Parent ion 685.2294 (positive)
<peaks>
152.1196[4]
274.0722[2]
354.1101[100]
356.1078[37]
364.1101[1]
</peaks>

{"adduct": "[2M+Na]+", "formula": "C16H18ClN5O", "precursor_ion": "C32H36Cl2N10NaO2+", "smiles": "CCCN(Cc1cc[nH]n1)Cc1nnc(-c2ccccc2Cl)o1", "instrument": "Bruker timsTOF Pro 2", "collision_energy": "40 eV", "ccs": "255.8"}
